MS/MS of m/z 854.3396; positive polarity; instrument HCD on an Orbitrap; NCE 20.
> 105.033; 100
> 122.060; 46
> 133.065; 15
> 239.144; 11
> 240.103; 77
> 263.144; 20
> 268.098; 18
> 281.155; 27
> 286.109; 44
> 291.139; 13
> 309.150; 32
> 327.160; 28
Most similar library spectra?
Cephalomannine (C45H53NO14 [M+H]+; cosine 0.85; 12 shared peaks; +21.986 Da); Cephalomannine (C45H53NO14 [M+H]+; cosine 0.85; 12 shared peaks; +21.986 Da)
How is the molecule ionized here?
[M+H]+
Provide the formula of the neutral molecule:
C47H51NO14
Proposed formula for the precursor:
C47H52NO14+
Calculate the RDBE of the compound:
23
